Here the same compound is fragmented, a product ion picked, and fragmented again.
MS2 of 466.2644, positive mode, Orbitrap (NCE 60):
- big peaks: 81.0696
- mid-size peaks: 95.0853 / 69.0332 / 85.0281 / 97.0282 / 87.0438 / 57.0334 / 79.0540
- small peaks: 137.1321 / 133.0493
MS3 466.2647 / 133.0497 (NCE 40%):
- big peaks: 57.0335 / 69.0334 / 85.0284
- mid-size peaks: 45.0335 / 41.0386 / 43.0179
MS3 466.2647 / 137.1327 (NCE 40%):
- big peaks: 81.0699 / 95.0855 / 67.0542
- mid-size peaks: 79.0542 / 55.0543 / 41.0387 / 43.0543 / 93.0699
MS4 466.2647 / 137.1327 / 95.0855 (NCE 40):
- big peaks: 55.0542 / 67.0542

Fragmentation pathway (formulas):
C21H40NO10+, minus C16H31NO6 gives C5H9O4+
C21H40NO10+, minus C11H23NO10 gives C10H17+, minus C3H6 gives C7H11+
ADDUCT: [M+NH4]+
FORMULA: C21H36O10
CLASS: Prenol lipids / Terpene glycosides
SMILES: CC(C)=CCCC(C)=CCOC1OC(COC2OCC(O)(CO)C2O)C(O)C(O)C1O
MAIN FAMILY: Hypoxidaceae
